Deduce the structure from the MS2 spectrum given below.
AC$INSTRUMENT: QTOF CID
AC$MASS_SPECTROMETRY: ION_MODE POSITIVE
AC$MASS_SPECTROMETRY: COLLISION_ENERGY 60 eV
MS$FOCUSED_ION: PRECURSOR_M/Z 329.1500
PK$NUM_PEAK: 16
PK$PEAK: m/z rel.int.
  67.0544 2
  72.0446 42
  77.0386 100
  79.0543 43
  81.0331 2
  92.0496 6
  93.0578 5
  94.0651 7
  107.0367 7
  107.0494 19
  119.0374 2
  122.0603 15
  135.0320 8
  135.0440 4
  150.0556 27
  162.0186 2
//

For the [M+H]+ case the neutral comes to 329.1500 - 1.0073 = 328.1427 Da.
10 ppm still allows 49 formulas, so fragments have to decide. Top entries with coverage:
C11H20N8O2S -0.8 ppm, 100%
C18H20N2O4 +1.3 ppm, 100%
C13H21ClN6O2 +3.9 ppm, 100%
C12H21N6O3P +4.4 ppm, 100%
Coverage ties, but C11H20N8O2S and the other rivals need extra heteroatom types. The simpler C18H20N2O4 is right (+1.3 ppm; RDBE 10).
Fragment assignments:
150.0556 C8H8NO2+, loss of C10H13NO2
107.0494 C7H7O+, loss of C11H14N2O3
79.0543 C6H7+, loss of C12H14N2O4
77.0386 C6H5+, loss of C12H16N2O4; phenyl
72.0446 C3H6NO+, loss of C15H15NO3
These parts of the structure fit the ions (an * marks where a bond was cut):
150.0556 *NC(=O)C1CC1c1ccco1
107.0494 *C1CC1c1ccco1
72.0446 *C(=O)N(C)C
The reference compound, COc1cc(C(=O)N(C)C)ccc1NC(=O)C1CC1c1ccco1, has the formula C18H20N2O4.
